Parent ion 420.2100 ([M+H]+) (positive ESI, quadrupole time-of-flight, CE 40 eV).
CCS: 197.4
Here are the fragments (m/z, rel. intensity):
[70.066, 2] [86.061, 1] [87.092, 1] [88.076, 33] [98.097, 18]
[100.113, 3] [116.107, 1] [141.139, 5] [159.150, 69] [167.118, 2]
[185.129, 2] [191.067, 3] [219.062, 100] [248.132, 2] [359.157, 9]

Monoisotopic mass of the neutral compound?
419.2020
What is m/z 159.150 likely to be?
C8H19N2O+
Identify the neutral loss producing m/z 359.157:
C2H7NO
Predicted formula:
C22H27F2N3O3
Key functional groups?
alcohol, tertiary amine, urea, benzene ring, piperazine, aryl fluoride
Structural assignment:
CC1(C)CN(C(=O)NCc2ccc(Oc3ccccc3F)c(F)c2)CCN1CCO
